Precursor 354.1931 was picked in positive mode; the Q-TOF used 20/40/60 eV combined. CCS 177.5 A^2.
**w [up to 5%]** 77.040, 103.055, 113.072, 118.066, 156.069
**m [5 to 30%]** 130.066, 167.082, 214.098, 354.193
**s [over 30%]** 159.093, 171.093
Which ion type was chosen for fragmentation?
[M+H]+
From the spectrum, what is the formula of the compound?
C19H23N5O2
Structural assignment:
O=C1CC2(CCN(C(=O)NCc3cn(-c4ccccc4)nc3C)C2)CN1
